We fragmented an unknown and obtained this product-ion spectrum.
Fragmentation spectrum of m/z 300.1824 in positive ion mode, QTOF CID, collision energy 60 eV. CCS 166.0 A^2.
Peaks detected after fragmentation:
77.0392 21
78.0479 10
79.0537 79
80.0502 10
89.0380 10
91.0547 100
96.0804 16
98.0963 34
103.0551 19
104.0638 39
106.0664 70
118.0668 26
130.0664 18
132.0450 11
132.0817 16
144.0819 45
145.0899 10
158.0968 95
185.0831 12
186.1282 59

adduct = [M+H]+
formula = C16H21N5O
smiles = NC(C(=O)N1CCC(Cn2ccnn2)CC1)c1ccccc1
